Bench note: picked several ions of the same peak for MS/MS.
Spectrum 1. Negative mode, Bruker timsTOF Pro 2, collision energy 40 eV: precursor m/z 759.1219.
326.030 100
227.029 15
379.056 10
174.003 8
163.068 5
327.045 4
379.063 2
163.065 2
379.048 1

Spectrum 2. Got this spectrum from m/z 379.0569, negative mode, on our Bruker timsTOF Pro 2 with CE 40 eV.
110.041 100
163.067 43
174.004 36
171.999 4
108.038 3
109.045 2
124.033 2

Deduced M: 380.0646 from 759.1219 as [2M-H]-; 380.0642 from 379.0569 as [M-H]-.
1. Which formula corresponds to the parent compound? C17H14F2N2O4S
2. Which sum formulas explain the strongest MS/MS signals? from the [M-H]- precursor, 163.067 C9H8FN2-, 110.041 C6H5FN-
3. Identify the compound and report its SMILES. Cc1c(F)cc(C(=O)O)cc1S(=O)(=O)N(CCC#N)c1ccc(F)cc1
